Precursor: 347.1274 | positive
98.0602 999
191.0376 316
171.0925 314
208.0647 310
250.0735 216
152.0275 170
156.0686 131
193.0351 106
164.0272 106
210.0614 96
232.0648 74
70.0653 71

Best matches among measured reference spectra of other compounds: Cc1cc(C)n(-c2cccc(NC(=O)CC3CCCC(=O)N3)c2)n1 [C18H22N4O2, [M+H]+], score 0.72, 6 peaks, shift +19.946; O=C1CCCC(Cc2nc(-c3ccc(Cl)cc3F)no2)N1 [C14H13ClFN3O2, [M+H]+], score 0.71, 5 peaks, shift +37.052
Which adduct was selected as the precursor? [M+H]+
Exact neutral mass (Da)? 346.1197
What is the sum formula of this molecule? C17H19ClN4O2
Fragment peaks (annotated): 250.0735 C12H13ClN3O+; 232.0648 C12H11ClN3+; 208.0647 C10H11ClN3+; 191.0376 C10H8ClN2+; 156.0686 C10H8N2+; 98.0602 C5H8NO+; 70.0653 C4H8N+
Q: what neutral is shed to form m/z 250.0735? C5H7NO
Moieties: amide, lactam, benzene ring, pyrazole, aryl chloride
Suggested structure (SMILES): Cc1c(NC(=O)CC2CCCC(=O)N2)cnn1-c1cccc(Cl)c1
Instrument: Bruker timsTOF Pro 2
Which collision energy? 40 eV
CCS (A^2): 189.4
